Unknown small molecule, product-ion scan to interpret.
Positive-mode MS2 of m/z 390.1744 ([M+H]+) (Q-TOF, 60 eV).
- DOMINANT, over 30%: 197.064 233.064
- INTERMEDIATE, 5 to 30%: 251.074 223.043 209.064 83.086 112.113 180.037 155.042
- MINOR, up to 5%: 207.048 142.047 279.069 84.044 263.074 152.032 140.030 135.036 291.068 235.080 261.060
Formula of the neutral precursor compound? C19H21F2N5O2. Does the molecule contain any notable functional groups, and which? amide, lactam, benzene ring, aryl fluoride. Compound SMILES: O=C(Nc1nc(-c2c(F)cccc2F)n[nH]1)C1CC(=O)N(C2CCCCC2)C1.
